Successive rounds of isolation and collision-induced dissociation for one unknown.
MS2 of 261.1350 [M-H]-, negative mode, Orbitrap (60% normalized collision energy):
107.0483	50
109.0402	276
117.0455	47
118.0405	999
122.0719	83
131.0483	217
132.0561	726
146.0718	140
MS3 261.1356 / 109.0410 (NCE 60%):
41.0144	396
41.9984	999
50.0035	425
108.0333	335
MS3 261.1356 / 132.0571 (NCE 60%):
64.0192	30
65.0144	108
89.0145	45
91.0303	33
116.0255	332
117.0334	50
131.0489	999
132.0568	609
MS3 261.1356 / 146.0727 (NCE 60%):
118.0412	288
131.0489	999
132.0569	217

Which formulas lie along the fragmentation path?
C13H17N4O2-, minus C6H11NO2 gives C7H6N3-
C13H17N4O2-, minus C5H9NO2 gives C8H8N3-
Q: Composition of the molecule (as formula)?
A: C13H18N4O2
Q: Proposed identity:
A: 3-cyclopropyl-1-[2-(morpholin-4-yl)pyridin-3-yl]urea
Q: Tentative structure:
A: O=C(Nc1cccnc1N1CCOCC1)NC1CC1
